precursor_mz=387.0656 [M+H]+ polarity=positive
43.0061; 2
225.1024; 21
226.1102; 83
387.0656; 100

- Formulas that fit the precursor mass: C17H4F2N10 (-1.4 ppm), C20H16Cl2N2O2 (-1.4 ppm), C11H22F3O5PS2 (-3.9 ppm); 110 CHNOPSFCl formulas within 5 ppm
- Which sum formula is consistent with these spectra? C20H16Cl2N2O2
- Record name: 4-[(2,5-dichlorophenoxy)methyl]-N-(pyridin-2-ylmethyl)benzamide
- SMILES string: O=C(NCc1ccccn1)c1ccc(COc2cc(Cl)ccc2Cl)cc1
- Instrument: Orbitrap ID-X
- CE: NCE 20
